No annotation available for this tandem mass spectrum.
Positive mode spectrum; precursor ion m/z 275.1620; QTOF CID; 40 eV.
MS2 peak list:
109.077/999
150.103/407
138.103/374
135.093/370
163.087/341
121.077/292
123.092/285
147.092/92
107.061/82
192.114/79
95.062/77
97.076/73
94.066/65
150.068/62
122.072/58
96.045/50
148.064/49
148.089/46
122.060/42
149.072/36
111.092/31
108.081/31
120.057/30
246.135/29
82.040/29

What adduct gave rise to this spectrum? [M+H]+. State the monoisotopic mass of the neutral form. 274.1542. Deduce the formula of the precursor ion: C13H19N6O+. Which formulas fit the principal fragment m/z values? 163.087 C9H11N2O+; 150.103 C8H12N3+; 147.092 C9H11N2+; 138.103 C7H12N3+; 135.093 C8H11N2+; 123.092 C7H11N2+; 121.077 C7H9N2+; 109.077 C6H9N2+. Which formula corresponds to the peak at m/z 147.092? C9H11N2+. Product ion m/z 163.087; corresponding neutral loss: C4H8N4. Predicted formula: C13H18N6O. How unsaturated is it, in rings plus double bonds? 8. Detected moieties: amide, secondary amine, pyrrolidine, pyrazole. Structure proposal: Cc1c(C2CNCC2C(=O)Nc2cn[nH]c2)cnn1C. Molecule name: (3R,4S)-4-(1,5-dimethyl-1H-pyrazol-4-yl)-N-(1H-pyrazol-4-yl)pyrrolidine-3-carboxamide.
